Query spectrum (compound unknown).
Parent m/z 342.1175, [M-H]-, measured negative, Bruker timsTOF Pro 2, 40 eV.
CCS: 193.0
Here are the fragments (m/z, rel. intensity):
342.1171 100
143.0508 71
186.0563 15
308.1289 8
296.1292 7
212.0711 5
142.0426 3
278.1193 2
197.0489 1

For [M-H]- the neutral molecule weighs 342.1175 + 1.0073 = 343.1248.
Formula: C19H21NO3S, +1.6 ppm, RDBE 10 (one of 64 candidates at 10 ppm).
Diagnostic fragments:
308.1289 C19H18NO3-, loss of hydrogen sulfide (H2S)
296.1292 C18H18NO3-, loss of CH2S
212.0711 C13H10NO2-, loss of C6H10OS
186.0563 C11H8NO2-, loss of C8H12OS
143.0508 C10H7O-, loss of C9H13NO2S
Portions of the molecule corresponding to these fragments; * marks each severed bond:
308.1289 *CCC1(C*)CC(NC(=O)c2cc(O)c3ccccc3c2)CCO1
186.0563 *NC(=O)c1cc(O)c2ccccc2c1
143.0508 *c1cc(O)c2ccccc2c1
The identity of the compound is O=C(NC1CCOC2(CCSC2)C1)c1cc(O)c2ccccc2c1, formula C19H21NO3S.
Note: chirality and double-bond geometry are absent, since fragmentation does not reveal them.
